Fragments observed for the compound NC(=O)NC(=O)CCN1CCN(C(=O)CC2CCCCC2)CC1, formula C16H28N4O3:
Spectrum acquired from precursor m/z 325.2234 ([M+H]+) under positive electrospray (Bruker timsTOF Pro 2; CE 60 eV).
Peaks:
strong (>30%): 99.0921 [C5H11N2+]
medium (5-30%): 97.1017 [C7H13+] 84.0686 [C4H8N2+] 70.0655 [C4H8N+]
weak (<5%): 87.0918 [C4H11N2+] 83.0861 [C6H11+] 69.0705 [C5H9+]
